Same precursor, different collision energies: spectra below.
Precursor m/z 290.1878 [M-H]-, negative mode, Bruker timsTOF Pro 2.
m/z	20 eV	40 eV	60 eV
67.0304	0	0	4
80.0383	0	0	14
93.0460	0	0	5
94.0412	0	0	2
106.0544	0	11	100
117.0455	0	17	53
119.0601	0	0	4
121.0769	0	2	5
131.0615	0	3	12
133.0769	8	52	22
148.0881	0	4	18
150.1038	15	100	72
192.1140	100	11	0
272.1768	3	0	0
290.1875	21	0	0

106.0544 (C6H6N2-) becomes the base peak at high energy, while 192.1140 (C10H14N3O-) holds that role at low energy.
- Fragment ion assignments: 192.1140 C10H14N3O-; 150.1038 C8H12N3-; 148.0881 C8H10N3-; 133.0769 C8H9N2-; 131.0615 C8H7N2-; 117.0455 C7H5N2-; 106.0544 C6H6N2-; 80.0383 C4H4N2-
- Which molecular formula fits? C16H25N3O2
- Report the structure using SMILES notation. O=C(CC1(O)CCCCC1)N1CCCCC1c1ncc[nH]1
